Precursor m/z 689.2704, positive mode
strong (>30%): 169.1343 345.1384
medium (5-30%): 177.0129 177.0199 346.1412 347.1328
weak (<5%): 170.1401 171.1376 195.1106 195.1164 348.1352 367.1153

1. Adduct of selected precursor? [2M+H]+
2. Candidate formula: C17H20N4O2S
3. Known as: 1-{1-[3-(thiophen-3-yl)-1H-pyrazole-4-carbonyl]piperidin-4-yl}pyrrolidin-2-one
4. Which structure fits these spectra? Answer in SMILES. O=C(c1c[nH]nc1-c1ccsc1)N1CCC(N2CCCC2=O)CC1
5. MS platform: Bruker timsTOF Pro 2
6. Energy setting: 40 eV
7. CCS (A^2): 254.7
